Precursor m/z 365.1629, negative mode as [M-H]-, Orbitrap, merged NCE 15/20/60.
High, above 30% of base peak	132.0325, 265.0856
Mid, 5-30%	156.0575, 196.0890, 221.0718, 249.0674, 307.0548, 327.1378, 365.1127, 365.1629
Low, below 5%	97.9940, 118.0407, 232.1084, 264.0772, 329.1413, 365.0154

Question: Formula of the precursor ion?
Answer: C20H21N4O3-
Question: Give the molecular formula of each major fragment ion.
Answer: 264.0772 C15H10N3O2-; 249.0674 C15H9N2O2-; 132.0325 C7H4N2O-
Question: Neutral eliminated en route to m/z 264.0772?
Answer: C5H11NO
Question: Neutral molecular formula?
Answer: C20H22N4O3
Question: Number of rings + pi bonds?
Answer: 12
Question: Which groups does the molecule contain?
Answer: tertiary amine, urea, benzene ring, morpholine
Question: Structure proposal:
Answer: c1c(NC(=O)NCc2ccccc2)ccc2onc(CN3CCOCC3)c12
